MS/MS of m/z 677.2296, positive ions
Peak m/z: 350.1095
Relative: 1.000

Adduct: [2M+Na]+
Neutral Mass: 327.1195
Formula: C15H16F3N3O2
Instrument: Bruker timsTOF Pro 2
Collision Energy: 20 eV
Ccs: 256.3
